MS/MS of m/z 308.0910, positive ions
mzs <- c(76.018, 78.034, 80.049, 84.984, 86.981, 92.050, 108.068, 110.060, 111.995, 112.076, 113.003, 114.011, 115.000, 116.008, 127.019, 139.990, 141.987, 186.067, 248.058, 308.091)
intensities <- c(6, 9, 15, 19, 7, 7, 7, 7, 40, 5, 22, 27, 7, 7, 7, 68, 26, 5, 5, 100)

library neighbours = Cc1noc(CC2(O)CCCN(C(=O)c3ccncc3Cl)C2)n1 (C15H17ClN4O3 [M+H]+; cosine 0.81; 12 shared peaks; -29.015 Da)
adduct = [M+H]+
neutral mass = 307.0836
formula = C13H14ClN5O2
precursor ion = C13H15ClN5O2+
fragments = 139.990 C6H3ClNO+, 114.011 C5H5ClN+, 111.995 C5H3ClN+, 80.049 C5H6N+, 78.034 C5H4N+
smiles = n1ccc(C(=O)N2CC(OC)C(c3c[nH]nn3)C2)c(Cl)c1
instrument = Bruker timsTOF Pro 2
collision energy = 20/40/60 eV combined
ccs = 172.0
